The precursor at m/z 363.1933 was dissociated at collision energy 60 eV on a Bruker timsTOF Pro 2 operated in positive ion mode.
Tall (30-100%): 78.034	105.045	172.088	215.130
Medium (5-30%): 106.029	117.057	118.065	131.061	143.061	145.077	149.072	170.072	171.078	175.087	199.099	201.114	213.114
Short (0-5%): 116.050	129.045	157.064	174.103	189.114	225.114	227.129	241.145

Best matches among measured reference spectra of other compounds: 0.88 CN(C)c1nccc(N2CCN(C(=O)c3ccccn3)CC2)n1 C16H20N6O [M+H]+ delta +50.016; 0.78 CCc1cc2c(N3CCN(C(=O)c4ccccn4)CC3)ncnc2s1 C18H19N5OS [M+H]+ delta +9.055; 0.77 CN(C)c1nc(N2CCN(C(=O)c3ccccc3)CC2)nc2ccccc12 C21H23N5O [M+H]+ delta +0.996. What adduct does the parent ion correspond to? [M+H]+. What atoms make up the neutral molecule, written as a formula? C20H22N6O. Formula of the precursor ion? C20H23N6O+. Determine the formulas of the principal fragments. 172.088 C10H10N3+; 105.045 C6H5N2+; 78.034 C5H4N+. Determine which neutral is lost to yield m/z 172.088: C10H13N3O. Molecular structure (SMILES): C(=O)(c1ccccn1)N1CCN(c2nc(N(C)C)c3ccccc3n2)CC1.
